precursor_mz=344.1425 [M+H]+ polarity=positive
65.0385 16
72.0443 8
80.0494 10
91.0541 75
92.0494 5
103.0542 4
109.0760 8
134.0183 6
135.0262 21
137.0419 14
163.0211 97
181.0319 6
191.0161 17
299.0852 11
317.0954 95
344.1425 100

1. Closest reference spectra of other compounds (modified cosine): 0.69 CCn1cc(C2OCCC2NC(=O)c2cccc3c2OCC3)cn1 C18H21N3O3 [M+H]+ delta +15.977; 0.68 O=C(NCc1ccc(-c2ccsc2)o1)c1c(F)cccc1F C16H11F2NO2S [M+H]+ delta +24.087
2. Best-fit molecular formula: C18H21N3O2S
3. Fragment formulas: 191.0161 C10H7O2S+; 163.0211 C9H7OS+; 135.0262 C8H7S+
4. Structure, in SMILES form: CN(C)C(=O)c1cc2c(s1)CCC(C(=O)NCc1ccncc1)C2
5. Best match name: N2,N2-DIMETHYL-N5-[(PYRIDIN-4-YL)METHYL]-4,5,6,7-TETRAHYDRO-1-BENZOTHIOPHENE-2,5-DICARBOXAMIDE
6. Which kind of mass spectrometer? Orbitrap ID-X, MSn scans merged into one pseudo-MS2
7. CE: NCE 20/30/40/45/60 merged
